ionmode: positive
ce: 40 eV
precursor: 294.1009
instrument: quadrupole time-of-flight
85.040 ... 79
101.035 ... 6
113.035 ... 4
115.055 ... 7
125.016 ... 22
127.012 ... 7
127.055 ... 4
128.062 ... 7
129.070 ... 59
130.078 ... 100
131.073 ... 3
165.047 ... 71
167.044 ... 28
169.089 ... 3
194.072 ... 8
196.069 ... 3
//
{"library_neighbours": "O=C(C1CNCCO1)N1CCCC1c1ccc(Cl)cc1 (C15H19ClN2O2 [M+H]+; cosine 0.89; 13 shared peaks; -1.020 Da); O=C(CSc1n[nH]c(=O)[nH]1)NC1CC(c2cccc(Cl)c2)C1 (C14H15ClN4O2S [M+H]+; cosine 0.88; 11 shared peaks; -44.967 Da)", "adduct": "[M+H]+", "candidate_formulas": "C14H16ClN3O2 (+1.8 ppm), C9H17Cl2N7 (+4.7 ppm), C7H13ClFN9O (+7.0 ppm); 39 CHNOPSFCl formulas within 10 ppm", "formula": "C14H16ClN3O2", "smiles": "N1(C(=O)C2CNC(=O)N2)CCCC1c1cccc(Cl)c1", "name": "4-[2-(3-chlorophenyl)pyrrolidine-1-carbonyl]imidazolidin-2-one"}
